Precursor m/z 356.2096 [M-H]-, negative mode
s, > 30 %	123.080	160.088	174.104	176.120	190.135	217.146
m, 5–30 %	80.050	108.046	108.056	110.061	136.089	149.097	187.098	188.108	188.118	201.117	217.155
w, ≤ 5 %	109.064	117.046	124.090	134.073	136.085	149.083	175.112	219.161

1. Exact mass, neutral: 357.2165
2. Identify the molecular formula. C19H27N5O2
3. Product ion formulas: 217.146 C12H17N4-; 190.135 C11H16N3-; 188.108 C12H14NO-; 176.120 C10H14N3-; 174.104 C10H12N3-; 160.088 C9H10N3-; 123.080 C8H11O-; 108.046 C6H6NO-
4. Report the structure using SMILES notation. CC(C)c1n[nH]c(C2CN(C(=O)C3(C#N)CCOCC3)CC2C2CC2)n1
5. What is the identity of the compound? 4-[(3R,4R)-3-cyclopropyl-4-[3-(propan-2-yl)-1H-1,2,4-triazol-5-yl]pyrrolidine-1-carbonyl]oxane-4-carbonitrile
6. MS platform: Bruker timsTOF Pro 2
7. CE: 60 eV
8. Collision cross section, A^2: 190.0
